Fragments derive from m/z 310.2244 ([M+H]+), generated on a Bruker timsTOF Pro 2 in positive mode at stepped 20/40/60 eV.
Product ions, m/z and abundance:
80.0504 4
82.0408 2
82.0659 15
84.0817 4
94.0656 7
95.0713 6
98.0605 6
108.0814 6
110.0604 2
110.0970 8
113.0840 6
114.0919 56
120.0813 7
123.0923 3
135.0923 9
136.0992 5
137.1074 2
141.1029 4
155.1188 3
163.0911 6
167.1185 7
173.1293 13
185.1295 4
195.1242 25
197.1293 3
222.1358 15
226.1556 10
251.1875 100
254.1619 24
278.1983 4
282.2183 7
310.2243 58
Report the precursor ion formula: C15H28N5O2+
Fragment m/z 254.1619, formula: C11H20N5O2+
Elemental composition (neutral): C15H27N5O2
What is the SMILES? CNC(=O)C1(COC)CCCN1Cc1cn(C(C)(C)C)nn1
